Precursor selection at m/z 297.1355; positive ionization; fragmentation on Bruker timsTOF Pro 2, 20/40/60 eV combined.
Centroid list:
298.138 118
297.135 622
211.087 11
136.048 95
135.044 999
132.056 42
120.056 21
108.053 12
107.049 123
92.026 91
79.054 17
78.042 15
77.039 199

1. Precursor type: [M+H]+
2. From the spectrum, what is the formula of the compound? C16H16N4O2
3. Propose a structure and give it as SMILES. COc1ccc(C(=O)N(C)Cc2nnc3ccccn23)cc1
